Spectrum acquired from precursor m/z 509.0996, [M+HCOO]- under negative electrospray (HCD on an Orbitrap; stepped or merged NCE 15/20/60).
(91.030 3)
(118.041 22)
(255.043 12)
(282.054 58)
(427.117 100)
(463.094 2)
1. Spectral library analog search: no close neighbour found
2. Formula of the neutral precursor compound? C22H18Cl2N8
3. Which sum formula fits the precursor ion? C23H19Cl2N8O2-
4. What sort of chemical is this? Diazines / Pyrimidines and pyrimidine derivatives
5. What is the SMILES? Cc1cnc(-c2cnc(NCCNc3ccc(C#N)cn3)nc2-c2ccc(Cl)cc2Cl)[nH]1
